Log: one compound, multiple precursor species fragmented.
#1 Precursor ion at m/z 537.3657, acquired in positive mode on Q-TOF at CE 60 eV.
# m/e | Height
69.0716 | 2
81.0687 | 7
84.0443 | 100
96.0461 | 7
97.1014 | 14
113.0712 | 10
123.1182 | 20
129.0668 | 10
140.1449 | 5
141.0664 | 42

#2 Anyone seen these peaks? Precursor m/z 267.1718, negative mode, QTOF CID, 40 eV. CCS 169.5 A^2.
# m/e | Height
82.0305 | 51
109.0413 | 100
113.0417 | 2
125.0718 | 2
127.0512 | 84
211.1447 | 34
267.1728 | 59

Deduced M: 268.1792 from 537.3657 as [2M+H]+; 268.1791 from 267.1718 as [M-H]-.
Formula	C14H24N2O3
Fragments	from the [M-H]- precursor, 211.1447 C11H19N2O2-; 127.0512 C5H7N2O2-; 109.0413 C5H5N2O-; 82.0305 C4H4NO-
Smiles	CC(C)(C)C1OCCC1CNC(=O)C1CCC(=O)N1
